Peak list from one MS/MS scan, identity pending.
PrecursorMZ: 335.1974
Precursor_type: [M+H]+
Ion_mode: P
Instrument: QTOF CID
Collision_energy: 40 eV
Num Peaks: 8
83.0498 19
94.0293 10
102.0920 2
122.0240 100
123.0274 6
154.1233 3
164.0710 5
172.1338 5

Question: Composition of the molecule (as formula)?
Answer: C18H26N2O4
Question: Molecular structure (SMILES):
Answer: CCC1CN(C(=O)c2cccnc2OC(C)C)CC2(CCOC2)O1
